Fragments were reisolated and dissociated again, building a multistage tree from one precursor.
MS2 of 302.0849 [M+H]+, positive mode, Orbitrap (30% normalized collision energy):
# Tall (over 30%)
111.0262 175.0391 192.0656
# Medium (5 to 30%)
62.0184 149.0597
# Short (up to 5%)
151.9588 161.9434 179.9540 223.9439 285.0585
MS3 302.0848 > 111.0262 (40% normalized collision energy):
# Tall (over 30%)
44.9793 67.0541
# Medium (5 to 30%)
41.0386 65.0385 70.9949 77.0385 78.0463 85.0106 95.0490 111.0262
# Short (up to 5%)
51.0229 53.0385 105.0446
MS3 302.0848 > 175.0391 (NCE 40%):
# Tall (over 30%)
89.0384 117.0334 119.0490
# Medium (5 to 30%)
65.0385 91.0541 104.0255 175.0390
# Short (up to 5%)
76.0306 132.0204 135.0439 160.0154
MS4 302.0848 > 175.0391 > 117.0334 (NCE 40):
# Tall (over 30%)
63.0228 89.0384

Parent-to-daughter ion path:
C16H16NO3S+ -(C10H9NO3)-> C6H7S+
C16H16NO3S+ -(C6H9NS)-> C10H7O3+ -(C2H2O2)-> C8H5O+
Formula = C16H15NO3S
Smiles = COc1cccc2cc(C(=O)NCCc3ccsc3)oc12
